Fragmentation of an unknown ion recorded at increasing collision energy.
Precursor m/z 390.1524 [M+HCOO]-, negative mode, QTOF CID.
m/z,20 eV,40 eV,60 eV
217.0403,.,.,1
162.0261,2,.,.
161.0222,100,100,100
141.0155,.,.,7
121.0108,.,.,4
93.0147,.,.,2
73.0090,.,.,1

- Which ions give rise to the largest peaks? 161.0222 C7H4F3O-
- Which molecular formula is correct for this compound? C17H22F3NO3
- Please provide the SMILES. CCC(CNC(=O)C1CCOCC1)Oc1ccccc1C(F)(F)F
